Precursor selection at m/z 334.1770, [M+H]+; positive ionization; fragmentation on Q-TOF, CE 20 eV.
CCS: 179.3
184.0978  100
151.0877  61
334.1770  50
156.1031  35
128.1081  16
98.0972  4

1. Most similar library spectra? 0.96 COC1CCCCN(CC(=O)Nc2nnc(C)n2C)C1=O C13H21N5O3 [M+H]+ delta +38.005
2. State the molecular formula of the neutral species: C17H23N3O4
3. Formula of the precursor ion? C17H24N3O4+
4. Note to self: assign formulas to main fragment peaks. 184.0978 C9H14NO3+, 156.1031 C8H14NO2+, 151.0877 C8H11N2O+
5. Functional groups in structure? amide, lactam, methoxy, pyridine
6. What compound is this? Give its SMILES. COC1CCCCN(CC(=O)N2CCOc3ncc(C)cc32)C1=O
